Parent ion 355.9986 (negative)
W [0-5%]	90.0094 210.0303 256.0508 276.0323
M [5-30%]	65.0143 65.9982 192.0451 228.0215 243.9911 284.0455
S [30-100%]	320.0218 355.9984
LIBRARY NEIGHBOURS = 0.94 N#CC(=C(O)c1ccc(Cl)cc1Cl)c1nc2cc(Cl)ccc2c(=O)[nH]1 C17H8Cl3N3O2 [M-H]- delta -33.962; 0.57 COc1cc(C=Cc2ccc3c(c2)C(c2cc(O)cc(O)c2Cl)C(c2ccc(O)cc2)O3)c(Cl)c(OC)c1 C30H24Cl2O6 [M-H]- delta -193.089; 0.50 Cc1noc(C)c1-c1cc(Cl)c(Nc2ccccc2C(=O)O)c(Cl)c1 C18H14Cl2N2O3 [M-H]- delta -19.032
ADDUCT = [M-H]-
FORMULA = C17H9Cl2N3O2
FRAGMENTS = 320.0218 C17H7ClN3O2-, 284.0455 C17H6N3O2-, 276.0323 C16H7ClN3-, 210.0303 C11H4N3O2-, 65.9982 C3NO-
NAME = Ciliobrevin A
SMILES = N#CC(=C(O)c1ccc(Cl)cc1Cl)c1nc2ccccc2c(=O)[nH]1
INSTRUMENT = Orbitrap ID-X, MSn scans merged into one pseudo-MS2
COLLISION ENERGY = stepped or merged NCE 20/30/40/60
